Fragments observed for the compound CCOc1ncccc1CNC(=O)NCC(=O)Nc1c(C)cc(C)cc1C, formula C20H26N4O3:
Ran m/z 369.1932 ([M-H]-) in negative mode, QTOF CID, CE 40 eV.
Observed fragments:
MINOR, 0-5%	144.0815 157.0885
MAJOR, 30-100%	191.1191 173.1087 134.0978
Collision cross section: 193.6
